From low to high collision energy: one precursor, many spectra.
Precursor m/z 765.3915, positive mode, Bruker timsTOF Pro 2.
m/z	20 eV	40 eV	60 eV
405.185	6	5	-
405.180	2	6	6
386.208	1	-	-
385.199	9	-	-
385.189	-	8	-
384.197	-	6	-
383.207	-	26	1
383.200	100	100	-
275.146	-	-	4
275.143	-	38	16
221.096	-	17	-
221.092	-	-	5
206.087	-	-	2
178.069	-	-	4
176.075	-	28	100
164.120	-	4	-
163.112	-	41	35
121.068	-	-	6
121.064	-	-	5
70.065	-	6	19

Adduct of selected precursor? [2M+H]+. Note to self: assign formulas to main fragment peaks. 176.075 C7H14NO2S+; 163.112 C11H15O+; 70.065 C4H8N+. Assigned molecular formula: C19H30N2O4S. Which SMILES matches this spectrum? CCCS(=O)(=O)N1CCCC1C(=O)NCC(C)(C)c1ccc(OC)cc1.
